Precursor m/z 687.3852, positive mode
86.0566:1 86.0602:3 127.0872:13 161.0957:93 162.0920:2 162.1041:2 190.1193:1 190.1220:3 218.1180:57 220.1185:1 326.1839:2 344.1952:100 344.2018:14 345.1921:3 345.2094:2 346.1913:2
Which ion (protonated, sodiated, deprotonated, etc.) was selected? [2M+H]+. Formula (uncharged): C19H25N3O3. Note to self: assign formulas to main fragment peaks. 344.1952 C19H26N3O3+, 218.1180 C13H16NO2+, 161.0957 C11H13O+. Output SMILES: Cc1noc(C)c1N(C)C(=O)CNC(=O)c1ccc(C(C)(C)C)cc1. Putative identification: 2-[(4-tert-butylphenyl)formamido]-N-(3,5-dimethyl-1,2-oxazol-4-yl)-N-methylacetamide. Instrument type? Bruker timsTOF Pro 2. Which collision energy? 20/40/60 eV combined.
